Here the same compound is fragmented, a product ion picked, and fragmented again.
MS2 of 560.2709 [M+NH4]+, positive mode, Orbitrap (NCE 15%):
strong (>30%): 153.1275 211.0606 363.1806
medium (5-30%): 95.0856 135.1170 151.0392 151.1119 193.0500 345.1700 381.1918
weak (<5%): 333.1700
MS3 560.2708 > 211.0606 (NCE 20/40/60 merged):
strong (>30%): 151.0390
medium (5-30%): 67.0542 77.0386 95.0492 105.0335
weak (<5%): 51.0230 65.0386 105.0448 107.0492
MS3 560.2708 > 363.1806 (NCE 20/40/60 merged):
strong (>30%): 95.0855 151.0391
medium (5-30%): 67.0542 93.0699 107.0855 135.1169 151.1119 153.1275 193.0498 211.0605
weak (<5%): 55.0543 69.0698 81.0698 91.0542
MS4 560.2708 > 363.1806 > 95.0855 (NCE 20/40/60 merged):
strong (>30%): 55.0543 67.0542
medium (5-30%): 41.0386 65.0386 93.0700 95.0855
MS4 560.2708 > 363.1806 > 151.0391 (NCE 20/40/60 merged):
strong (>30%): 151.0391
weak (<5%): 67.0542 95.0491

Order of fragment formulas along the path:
C26H42NO12+ -(C16H31NO7)-> C10H11O5+
C26H42NO12+ -(C6H15NO6)-> C20H27O6+ -(C12H20O3)-> C8H7O3+
FORMULA	C26H38O12
CLASS	Organooxygen compounds / Carbohydrates and carbohydrate conjugates
SMILES	CC=C1C(OC2OC(CO)C(O)C(O)C2O)OC=C2C(=O)OC3CC(C(C)CO)C(COC(=O)CC21)C3C
NAME	Jasminin
